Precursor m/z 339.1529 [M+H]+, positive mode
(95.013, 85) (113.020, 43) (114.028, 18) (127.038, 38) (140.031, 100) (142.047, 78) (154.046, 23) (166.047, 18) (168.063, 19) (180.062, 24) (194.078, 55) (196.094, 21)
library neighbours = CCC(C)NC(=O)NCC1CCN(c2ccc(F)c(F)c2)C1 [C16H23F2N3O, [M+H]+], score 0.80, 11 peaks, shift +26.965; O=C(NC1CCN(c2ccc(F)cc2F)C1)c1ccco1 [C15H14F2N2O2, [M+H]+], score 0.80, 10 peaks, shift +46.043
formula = C17H20F2N2O3
precursor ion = C17H21F2N2O3+
smiles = COC(=O)C1(C(=O)NCC2CCN(c3ccc(F)c(F)c3)C2)CC1
name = methyl 1-({[1-(3,4-difluorophenyl)pyrrolidin-3-yl]methyl}carbamoyl)cyclopropane-1-carboxylate
instrument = Bruker timsTOF Pro 2
collision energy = 60 eV
